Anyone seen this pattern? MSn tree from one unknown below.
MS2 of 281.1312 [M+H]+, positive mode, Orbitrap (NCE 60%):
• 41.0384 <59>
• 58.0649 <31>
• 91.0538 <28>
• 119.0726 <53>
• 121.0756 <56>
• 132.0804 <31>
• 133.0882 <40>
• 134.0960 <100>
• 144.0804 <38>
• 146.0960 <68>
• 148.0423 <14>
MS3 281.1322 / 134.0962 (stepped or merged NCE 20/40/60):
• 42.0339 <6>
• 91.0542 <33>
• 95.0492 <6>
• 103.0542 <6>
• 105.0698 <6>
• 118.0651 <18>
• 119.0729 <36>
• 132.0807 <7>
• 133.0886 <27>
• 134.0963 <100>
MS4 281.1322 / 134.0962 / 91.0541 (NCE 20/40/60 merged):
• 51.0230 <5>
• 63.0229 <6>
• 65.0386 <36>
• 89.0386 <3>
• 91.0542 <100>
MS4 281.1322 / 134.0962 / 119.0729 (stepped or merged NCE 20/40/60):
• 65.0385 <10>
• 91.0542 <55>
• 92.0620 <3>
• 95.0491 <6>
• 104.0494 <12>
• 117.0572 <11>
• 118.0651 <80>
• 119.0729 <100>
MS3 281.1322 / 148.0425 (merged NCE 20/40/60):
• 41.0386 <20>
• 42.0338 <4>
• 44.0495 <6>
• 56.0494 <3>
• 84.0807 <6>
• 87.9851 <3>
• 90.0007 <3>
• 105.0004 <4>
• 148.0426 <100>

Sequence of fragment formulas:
C14H21N2O2S+, minus C5H9NO2S gives C9H12N+, minus C2H5N gives C7H7+
C14H21N2O2S+, minus C5H9NO2S gives C9H12N+, minus CH3 gives C8H9N+
C14H21N2O2S+, minus C9H11N gives C5H10NO2S+
Q: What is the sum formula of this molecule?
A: C14H20N2O2S
Q: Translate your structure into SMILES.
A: CN1CCN(S(=O)(=O)C2CC2)C(c2ccccc2)C1
